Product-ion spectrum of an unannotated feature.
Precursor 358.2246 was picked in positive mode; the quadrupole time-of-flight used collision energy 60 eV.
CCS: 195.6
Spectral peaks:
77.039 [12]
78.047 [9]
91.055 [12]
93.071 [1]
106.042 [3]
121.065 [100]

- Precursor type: [M+H]+
- Determine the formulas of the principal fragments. 121.065 C8H9O+; 91.055 C7H7+; 78.047 C6H6+; 77.039 C6H5+
- Any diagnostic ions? 121.065 = methoxybenzyl; 91.055 = benzyl/tropylium; 77.039 = phenyl
- Determine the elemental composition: C19H27N5O2
- Structural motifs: methoxy, urea, benzene ring
- Which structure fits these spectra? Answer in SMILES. COc1ccc(Cn2cnc(NC(=O)N3CC(C)CCCC3C)n2)cc1
- Give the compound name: N-{1-[(4-methoxyphenyl)methyl]-1H-1,2,4-triazol-3-yl}-2,6-dimethylazepane-1-carboxamide
